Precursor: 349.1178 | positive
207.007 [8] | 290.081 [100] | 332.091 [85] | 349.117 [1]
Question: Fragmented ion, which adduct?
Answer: [M+H]+
Question: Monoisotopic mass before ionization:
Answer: 348.1097
Question: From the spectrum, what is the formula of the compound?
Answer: C15H16F4N2O3
Question: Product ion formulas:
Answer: 332.091 C15H14F4NO3+, 290.081 C13H12F4NO2+, 207.007 C8H3F4O2+
Question: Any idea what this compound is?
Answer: 2-{1-[4-(difluoromethoxy)-2,6-difluorobenzoyl]piperidin-2-yl}acetamide
Question: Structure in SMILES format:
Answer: NC(=O)CC1CCCCN1C(=O)c1c(F)cc(OC(F)F)cc1F
Question: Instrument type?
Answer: Bruker timsTOF Pro 2
Question: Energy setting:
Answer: 20 eV
Question: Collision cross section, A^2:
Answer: 172.4
